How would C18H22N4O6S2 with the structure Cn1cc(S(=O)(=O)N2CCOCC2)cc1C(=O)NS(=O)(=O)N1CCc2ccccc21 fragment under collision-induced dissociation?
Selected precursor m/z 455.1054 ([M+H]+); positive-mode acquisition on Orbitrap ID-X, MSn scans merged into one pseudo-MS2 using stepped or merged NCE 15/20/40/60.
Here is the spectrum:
#ProductMz	I [%]
65.0385	22
91.0542	57
96.0443	37
118.0650	100
119.0728	50
144.0113	65
182.0269	23
231.0798	23
